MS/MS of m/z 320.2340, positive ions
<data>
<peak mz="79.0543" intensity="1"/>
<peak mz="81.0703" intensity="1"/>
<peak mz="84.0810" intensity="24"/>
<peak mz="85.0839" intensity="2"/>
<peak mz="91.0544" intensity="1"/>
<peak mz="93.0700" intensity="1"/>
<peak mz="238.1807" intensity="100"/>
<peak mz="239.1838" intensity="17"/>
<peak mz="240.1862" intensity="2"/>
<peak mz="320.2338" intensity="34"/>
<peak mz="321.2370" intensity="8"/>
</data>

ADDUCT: [M+H]+
FORMULA: C18H29N3O2
PRECURSOR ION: C18H30N3O2+
FRAGMENTS: 238.1807 C14H24NO2+, 84.0810 C5H10N+
SMILES: Cc1nccn1CC1CCCN1C(=O)CCCC1CCOCC1
INSTRUMENT: Bruker timsTOF Pro 2
COLLISION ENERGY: stepped 20/40/60 eV
CCS: 169.1
